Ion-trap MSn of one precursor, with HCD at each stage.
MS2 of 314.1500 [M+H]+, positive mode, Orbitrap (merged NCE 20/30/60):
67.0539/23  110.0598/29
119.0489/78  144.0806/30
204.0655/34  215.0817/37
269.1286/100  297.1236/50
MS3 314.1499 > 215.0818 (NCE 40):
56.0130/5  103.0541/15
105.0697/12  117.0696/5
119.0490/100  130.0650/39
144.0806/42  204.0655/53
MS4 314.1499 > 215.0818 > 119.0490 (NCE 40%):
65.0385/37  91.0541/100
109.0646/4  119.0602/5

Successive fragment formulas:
C17H20N3O3+ -(C5H9NO)-> C12H11N2O2+
Question: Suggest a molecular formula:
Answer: C17H19N3O3
Question: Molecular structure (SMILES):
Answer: c1cc(C)ccc1-c1cc(C(=O)N2CCC(C(N)=O)CC2)no1
